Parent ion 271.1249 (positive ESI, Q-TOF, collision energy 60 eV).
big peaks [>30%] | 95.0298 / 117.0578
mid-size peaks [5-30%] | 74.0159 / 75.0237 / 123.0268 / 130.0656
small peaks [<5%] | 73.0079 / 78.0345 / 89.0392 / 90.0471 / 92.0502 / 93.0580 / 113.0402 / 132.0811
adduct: [M+H]+
formula: C16H15FN2O
smiles: c1ccc(F)cc1C(=O)N1CCCC1c1ccccn1
